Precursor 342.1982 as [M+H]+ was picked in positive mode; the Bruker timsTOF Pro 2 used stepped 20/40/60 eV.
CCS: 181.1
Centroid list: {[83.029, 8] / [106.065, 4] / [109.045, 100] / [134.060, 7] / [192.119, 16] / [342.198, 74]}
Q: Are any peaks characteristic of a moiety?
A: 109.045 = fluorobenzyl
Q: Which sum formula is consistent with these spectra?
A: C20H24FN3O
Q: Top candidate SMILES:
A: CCc1cnccc1C(=O)NC1CCN(Cc2ccccc2F)CC1
